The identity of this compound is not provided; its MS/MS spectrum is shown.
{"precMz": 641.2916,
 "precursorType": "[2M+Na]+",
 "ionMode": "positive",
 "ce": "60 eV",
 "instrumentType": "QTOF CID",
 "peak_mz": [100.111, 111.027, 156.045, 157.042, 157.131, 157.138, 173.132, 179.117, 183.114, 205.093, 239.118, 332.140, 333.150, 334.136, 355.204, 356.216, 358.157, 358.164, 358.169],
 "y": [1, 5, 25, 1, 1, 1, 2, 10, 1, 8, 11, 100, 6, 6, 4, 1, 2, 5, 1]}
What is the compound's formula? C15H23N3O2S. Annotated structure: Cc1ccc(CNC(=O)NCC(=O)NC2CCCCC2)s1.
